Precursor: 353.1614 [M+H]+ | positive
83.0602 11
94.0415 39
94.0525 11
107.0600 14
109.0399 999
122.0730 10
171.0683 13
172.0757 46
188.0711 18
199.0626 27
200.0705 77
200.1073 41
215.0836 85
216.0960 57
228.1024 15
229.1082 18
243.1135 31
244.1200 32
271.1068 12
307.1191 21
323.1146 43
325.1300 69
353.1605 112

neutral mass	352.1535
candidate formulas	C19H20N4O3 (+1.7 ppm), C8H23ClF2N8O3 (-2.4 ppm), C15H26ClFN2O4 (-6.8 ppm); 60 CHNOPSFCl formulas within 10 ppm
formula	C19H20N4O3
fragments	325.1300 C17H17N4O3+, 323.1146 C17H15N4O3+, 200.0705 C12H10NO2+, 172.0757 C11H10NO+, 109.0399 C5H5N2O+
smiles	CCOc1ccc(Oc2cc(CNC(=O)c3cnn(C)c3)ccn2)cc1
name	N-{[2-(4-ethoxyphenoxy)pyridin-4-yl]methyl}-1-methyl-1H-pyrazole-4-carboxamide
instrument	Bruker timsTOF Pro 2
collision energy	40 eV
ccs	188.7
